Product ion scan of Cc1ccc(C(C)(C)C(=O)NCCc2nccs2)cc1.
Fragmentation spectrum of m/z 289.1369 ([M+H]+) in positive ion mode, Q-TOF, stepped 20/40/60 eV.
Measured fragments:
# Tall (> 30 %)
105.0702	112.0219 [C5H6NS+]	133.1016 [C10H13+]
# Medium (5–30 %)
77.0388 [C6H5+]	93.0701 [C7H9+]	178.1230 [C11H16NO+]	289.1375 [C16H21N2OS+]
# Short (≤ 5 %)
79.0543 [C6H7+]	91.0544 [C7H7+]	103.0544	129.0485 [C5H9N2S+]
